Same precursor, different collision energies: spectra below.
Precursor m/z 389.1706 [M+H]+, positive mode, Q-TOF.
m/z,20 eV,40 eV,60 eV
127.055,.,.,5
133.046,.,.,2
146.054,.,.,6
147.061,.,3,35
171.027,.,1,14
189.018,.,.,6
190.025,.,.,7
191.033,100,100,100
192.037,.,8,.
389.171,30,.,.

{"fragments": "191.033 C11H8FS+", "formula": "C21H25FN2O2S", "smiles": "c1(C(NC(=O)CN2CCOC3CCCCC32)c2cccs2)ccc(F)cc1", "name": "N-[(4-fluorophenyl)(thiophen-2-yl)methyl]-2-(octahydro-2H-1,4-benzoxazin-4-yl)acetamide"}
